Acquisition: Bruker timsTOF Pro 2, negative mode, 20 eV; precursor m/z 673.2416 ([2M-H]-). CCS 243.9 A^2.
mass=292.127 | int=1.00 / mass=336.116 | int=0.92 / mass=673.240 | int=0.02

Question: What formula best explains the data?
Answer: C16H17F2N3O3
Question: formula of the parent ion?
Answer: C32H33F4N6O6-
Question: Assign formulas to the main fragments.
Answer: 336.116 C16H16F2N3O3-
